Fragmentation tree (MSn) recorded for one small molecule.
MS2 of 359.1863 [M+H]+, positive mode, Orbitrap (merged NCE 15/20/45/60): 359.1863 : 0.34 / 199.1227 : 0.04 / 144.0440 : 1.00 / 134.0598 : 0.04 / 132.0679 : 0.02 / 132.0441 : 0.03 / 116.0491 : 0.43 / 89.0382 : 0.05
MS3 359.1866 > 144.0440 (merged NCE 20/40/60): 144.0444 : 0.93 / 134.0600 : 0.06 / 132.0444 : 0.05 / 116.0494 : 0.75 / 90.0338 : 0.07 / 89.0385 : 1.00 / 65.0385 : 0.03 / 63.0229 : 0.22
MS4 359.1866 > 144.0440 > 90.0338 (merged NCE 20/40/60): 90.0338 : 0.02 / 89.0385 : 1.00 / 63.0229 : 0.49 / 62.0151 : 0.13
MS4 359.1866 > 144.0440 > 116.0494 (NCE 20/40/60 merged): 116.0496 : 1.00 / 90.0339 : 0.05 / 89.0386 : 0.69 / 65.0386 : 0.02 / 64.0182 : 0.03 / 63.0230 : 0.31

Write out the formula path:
C22H23N4O+ -(C13H17N3)-> C9H6NO+ -(C3H2O)-> C6H4N+
C22H23N4O+ -(C13H17N3)-> C9H6NO+ -(CO)-> C8H6N+
{"formula": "C22H22N4O", "smiles": "Cc1cc(C#N)ccc1C(=O)N1CCC(Cc2nc3ccccc3[nH]2)CC1"}
